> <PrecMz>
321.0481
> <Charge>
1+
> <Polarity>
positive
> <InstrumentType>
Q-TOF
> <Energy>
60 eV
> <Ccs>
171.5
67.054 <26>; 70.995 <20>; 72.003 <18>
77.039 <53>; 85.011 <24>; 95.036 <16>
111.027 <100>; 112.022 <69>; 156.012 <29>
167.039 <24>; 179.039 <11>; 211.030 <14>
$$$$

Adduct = [M+H]+
Formula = C13H12N4O2S2
Smiles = Cc1nc(-c2nnc[nH]2)sc1C(=O)OCCc1cccs1
Name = 2-(thiophen-2-yl)ethyl 4-methyl-2-(4H-1,2,4-triazol-3-yl)-1,3-thiazole-5-carboxylate
